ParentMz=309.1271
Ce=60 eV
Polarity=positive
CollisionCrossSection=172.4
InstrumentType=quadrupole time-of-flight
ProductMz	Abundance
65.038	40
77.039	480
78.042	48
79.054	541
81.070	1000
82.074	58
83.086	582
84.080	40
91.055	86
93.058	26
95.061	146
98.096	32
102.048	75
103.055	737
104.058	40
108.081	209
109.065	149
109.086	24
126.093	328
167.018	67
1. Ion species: [M+H]+
2. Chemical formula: C15H20N2O3S
3. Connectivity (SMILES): NC(=O)C1CCC(NC2CS(=O)(=O)c3ccccc32)CC1
